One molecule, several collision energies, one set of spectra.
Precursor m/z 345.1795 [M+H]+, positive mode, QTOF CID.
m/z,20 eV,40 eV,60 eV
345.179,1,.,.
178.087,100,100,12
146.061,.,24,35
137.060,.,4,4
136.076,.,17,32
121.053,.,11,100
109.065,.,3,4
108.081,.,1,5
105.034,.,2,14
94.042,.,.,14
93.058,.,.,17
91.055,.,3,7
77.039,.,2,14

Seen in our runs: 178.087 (C10H12NO2+) tops the low-energy scan, 121.053 (C7H7NO+) tops the high-energy scan.
1. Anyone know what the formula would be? C17H23F3N2O2
2. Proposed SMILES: COc1ccc(CNC2CCC(C(F)(F)F)CC2)cc1NC(C)=O
3. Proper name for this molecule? N-[2-methoxy-5-({[4-(trifluoromethyl)cyclohexyl]amino}methyl)phenyl]acetamide
